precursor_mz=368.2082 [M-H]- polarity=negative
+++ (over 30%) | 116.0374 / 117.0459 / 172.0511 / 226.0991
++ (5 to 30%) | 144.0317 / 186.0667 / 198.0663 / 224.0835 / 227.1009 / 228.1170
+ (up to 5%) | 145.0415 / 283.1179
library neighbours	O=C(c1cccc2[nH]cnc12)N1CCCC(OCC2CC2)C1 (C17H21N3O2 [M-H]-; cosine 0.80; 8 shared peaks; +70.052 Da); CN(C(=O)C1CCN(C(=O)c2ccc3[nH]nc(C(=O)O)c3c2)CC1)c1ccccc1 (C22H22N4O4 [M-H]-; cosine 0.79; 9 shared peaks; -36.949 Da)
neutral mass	369.2165
candidate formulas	C20H27N5O2 (-2.7 ppm), C12H28FN7O5 (+5.1 ppm), C12H32ClN9S (-9.5 ppm); 32 CHNOPSFCl formulas within 10 ppm
formula	C20H27N5O2
fragments	226.0991 C13H12N3O-; 117.0459 C7H5N2-; 116.0374 C7H4N2-
groups	amide, tertiary amine, benzene ring, piperidine, pyrrolidine, pyrazole
smiles	CN1CCCC1CNC(=O)C1CCCN(C(=O)c2ccc3[nH]ncc3c2)C1
instrument	Bruker timsTOF Pro 2
collision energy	60 eV
ccs	187.6
